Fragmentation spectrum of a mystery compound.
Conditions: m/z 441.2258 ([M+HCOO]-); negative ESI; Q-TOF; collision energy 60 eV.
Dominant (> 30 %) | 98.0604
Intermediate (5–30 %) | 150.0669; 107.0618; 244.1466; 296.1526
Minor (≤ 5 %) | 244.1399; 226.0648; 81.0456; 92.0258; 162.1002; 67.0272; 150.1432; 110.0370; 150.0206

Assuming [M+HCOO]-, subtracting the adduct gives 441.2258 - 44.9982 = 396.2276 Da for the neutral.
Elemental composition C21H28N6O2 (+0.6 ppm, RDBE 11), picked from 56 formulas within 10 ppm.
Observed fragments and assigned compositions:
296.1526 C16H18N5O-, loss of C6H11NO3
244.1466 C14H18N3O-, loss of C8H11N3O3
150.0669 C7H8N3O-, loss of C15H21N3O3
107.0618 C6H7N2-, loss of C16H22N4O4
98.0604 C5H8NO-, loss of C17H21N5O3
Likely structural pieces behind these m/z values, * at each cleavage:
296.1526 *CC1CN(C(=O)c2cnn(C3CC3)c2)CC1c1cncn1C
244.1466 *CC(CNC(=O)C1(C)CC1)C(C*)c1cncn1C
150.0669 *N(*)C(=O)c1cnn(C2CC2)c1
107.0618 *c1cnn(C2CC2)c1
Spectrum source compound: Cn1cncc1C1CN(C(=O)c2cnn(C3CC3)c2)CC1CNC(=O)C1(C)CC1, C21H28N6O2.
Stereochemistry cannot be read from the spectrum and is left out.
